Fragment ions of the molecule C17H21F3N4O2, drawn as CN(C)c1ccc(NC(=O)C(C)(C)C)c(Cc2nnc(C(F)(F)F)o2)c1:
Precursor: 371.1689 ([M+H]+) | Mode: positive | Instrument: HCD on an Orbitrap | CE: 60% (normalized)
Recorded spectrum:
| m/z | rel. int. | ion |
|---|---|---|
| 57.070 | 999 | C4H9+ |
| 136.099 | 95 | C8H12N2+ |
| 160.086 | 149 |  |
| 174.102 | 59 | C10H12N3+ |
| 175.110 | 39 | C10H13N3+ |
